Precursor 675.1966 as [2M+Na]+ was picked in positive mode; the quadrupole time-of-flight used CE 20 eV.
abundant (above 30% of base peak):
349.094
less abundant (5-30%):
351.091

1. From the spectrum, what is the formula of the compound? C15H19ClN2O4
